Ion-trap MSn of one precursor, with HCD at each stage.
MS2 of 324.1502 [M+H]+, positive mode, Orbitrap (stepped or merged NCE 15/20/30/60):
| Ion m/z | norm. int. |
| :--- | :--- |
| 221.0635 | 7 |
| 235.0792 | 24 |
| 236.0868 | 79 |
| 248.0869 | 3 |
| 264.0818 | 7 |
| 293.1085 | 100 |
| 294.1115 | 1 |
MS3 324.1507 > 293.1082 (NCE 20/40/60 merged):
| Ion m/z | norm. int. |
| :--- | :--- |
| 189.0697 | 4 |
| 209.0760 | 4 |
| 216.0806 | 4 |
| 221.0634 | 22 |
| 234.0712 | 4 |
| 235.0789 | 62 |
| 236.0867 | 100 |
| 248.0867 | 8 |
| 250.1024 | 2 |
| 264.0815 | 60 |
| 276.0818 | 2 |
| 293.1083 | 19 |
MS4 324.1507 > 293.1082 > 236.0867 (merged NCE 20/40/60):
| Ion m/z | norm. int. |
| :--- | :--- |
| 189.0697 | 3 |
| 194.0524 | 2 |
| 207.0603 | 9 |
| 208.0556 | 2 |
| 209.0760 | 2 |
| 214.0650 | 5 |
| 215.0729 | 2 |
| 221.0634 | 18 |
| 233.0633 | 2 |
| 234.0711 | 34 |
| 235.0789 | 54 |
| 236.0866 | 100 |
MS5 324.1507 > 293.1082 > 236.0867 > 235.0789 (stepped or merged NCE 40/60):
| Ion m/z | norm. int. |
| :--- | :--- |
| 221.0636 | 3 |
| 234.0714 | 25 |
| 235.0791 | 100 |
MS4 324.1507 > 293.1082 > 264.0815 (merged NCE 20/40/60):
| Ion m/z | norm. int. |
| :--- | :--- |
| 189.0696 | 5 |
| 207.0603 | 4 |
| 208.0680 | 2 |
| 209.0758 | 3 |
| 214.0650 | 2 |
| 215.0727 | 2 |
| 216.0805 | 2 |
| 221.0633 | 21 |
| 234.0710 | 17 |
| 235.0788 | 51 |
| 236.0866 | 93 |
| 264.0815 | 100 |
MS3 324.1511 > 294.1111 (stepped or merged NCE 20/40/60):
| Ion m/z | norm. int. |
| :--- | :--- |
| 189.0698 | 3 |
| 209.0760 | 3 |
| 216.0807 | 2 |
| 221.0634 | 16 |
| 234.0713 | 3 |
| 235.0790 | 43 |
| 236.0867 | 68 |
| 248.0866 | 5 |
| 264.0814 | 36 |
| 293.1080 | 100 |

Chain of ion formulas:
C19H19FN3O+ -(CH5N)-> C18H14FN2O+ -(C2H3NO)-> C16H11FN+ -(H)-> C16H10FN+
C19H19FN3O+ -(CH5N)-> C18H14FN2O+ -(CH3N)-> C17H11FNO+
Predicted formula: C19H18FN3O. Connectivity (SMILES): CNCc1ccc(-c2[nH]c3cc(F)cc4c3c2CCNC4=O)cc1. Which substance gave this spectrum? Rucaparib.
